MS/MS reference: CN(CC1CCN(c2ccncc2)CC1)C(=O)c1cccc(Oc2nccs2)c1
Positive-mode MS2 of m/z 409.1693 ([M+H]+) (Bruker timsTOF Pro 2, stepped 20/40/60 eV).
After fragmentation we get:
<pre>
107.0615 Th, 0.048 C6H7N2+;
108.0684 Th, 0.041 C6H8N2+;
148.0222 Th, 0.037 C8H6NS+;
175.1235 Th, 0.117 C11H15N2+;
176.0170 Th, 0.197 C9H6NOS+;
204.0119 Th, 0.392 C10H6NO2S+;
206.0092 Th, 0.026;
409.1703 Th, 1.000 C22H25N4O2S+
</pre>
Collision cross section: 188.8
